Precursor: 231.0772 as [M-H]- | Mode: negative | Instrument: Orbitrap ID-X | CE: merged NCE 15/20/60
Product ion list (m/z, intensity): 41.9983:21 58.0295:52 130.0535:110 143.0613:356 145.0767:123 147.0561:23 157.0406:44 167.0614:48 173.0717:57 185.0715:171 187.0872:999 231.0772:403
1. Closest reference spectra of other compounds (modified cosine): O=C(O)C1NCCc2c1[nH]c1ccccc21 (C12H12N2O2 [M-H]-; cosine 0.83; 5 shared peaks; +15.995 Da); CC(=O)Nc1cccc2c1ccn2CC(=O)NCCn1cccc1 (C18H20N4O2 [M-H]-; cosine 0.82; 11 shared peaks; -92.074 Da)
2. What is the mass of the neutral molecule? 232.0848
3. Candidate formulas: C10H14F2N2S (-0.4 ppm), C9H16ClF3O (+1.3 ppm), C12H12N2O3 (-1.4 ppm); 7 CHNOPSFCl formulas within 5 ppm
4. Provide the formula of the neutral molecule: C12H12N2O3
5. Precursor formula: C12H11N2O3-
6. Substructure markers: 41.9983 = cyanate
7. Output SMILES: CC(=O)Nc1cccc2c1ccn2CC(=O)O
